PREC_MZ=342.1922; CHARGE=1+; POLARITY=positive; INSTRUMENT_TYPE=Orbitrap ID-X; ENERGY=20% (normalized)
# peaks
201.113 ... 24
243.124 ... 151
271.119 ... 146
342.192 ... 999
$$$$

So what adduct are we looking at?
[M+H]+
Which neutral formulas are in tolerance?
C14H28FNO7 (-0.2 ppm), C18H23N5O2 (-0.7 ppm), C15H29F2NO3S (+3.8 ppm); 15 CHNOPSFCl formulas within 5 ppm
Based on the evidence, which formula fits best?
C18H23N5O2
Major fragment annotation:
271.119 C14H15N4O2+, 243.124 C13H15N4O+
In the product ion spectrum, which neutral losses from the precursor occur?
C4H9N (pyrrolidine) to 271.119
Structure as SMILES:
O=C(C1CN(c2nccn3nc(C4CC4)cc23)CCO1)N1CCCC1
